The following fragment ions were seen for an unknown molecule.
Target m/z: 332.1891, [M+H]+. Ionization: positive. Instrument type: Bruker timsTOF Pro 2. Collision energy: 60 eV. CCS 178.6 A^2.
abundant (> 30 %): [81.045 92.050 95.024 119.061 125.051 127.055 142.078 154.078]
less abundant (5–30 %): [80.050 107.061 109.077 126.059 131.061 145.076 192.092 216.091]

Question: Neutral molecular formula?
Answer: C17H22FN5O
Question: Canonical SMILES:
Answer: CCc1ncnc(NC2CCOC2c2ccnn2CC2CC2)c1F
